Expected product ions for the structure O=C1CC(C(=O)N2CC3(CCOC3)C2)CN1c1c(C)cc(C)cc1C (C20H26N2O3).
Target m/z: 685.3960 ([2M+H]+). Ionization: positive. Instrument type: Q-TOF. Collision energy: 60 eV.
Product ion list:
major (>30%): m/z 148.1130, 343.2015
moderate (5-30%): m/z 196.1004, 196.0953
